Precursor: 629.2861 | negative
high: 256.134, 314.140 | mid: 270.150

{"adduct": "[2M-H]-", "neutral_mass": "315.1471", "formula": "C18H21NO4", "fragments": "314.140 C18H20NO4-; 270.150 C17H20NO2-; 256.134 C16H18NO2-", "groups": "carboxylic acid; amide; benzene ring", "smiles": "Cc1cc(OCC(=O)O)ccc1NC(=O)C1CC2C=CC1CC2", "name": "rac-2-{4-[(1R,2R,4R)-bicyclo[2.2.2]oct-5-ene-2-amido]-3-methylphenoxy}acetic acid", "instrument": "Bruker timsTOF Pro 2", "collision_energy": "40 eV", "ccs": "248.5"}
